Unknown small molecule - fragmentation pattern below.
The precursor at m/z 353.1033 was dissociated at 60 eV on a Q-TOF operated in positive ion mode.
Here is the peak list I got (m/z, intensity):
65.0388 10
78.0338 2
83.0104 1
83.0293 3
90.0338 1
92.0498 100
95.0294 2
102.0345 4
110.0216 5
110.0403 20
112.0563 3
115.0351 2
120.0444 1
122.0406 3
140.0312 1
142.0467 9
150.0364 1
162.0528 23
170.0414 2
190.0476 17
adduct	[M+H]+
fragments	190.0476 C8H7F3NO+, 162.0528 C7H7F3N+, 92.0498 C6H6N+
formula	C16H12F4N4O
groups	aniline nitrogen; benzene ring; pyridine; pyrimidine; trifluoromethyl; aryl fluoride
smiles	Fc1ccc2c(NCc3cccnc3OCC(F)(F)F)ncnc2c1
